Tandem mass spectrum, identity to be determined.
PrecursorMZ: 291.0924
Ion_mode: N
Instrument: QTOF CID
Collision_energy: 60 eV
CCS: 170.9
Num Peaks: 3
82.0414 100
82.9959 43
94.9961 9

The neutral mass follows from [M-H]- as 291.0924 + 1.0073 = 292.0997 Da.
Mass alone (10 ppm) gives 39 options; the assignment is C13H16N4O2S, error +1.0 ppm, RDBE 8.
Reading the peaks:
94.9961 C5H3S-, loss of C8H12N4O2
82.9959 C4H3S-, loss of C9H12N4O2
82.0414 C3H4N3-, loss of C10H11NO2S
Bond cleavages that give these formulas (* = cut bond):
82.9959 *c1cccs1
82.0414 *Nc1ccnn1*
Best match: N-[1-(propan-2-yl)-1H-pyrazol-5-yl]-2-[(thiophen-2-yl)formamido]acetamide (C13H16N4O2S), SMILES CC(C)n1nccc1NC(=O)CNC(=O)c1cccs1
